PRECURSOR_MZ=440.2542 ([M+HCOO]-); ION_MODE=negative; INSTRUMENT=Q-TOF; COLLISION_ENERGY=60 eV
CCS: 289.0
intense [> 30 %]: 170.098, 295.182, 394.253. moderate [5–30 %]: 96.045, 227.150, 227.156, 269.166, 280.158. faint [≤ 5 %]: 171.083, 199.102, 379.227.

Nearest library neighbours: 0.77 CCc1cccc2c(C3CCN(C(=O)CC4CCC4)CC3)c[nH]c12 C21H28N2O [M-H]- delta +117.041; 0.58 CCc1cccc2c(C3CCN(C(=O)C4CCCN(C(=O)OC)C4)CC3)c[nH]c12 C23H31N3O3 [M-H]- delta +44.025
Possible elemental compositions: C14H31F2N9O2 (-2.2 ppm), C24H33N3O2 (-3.2 ppm), C19H36F3N3S (-5.6 ppm), C22H38NO3P (-7.4 ppm), C13H34N9O3P (+9.5 ppm); 32 CHNOPSFCl formulas within 10 ppm
What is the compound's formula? C24H33N3O2
What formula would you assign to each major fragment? 394.253 C24H32N3O2-, 295.182 C19H23N2O-, 269.166 C17H21N2O-, 227.156 C15H19N2-, 170.098 C12H12N-, 96.045 C5H6NO-
Structure, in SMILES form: CCc1cccc2c(C3CCN(C(=O)CC(C)N4CCCCC4=O)CC3)c[nH]c12
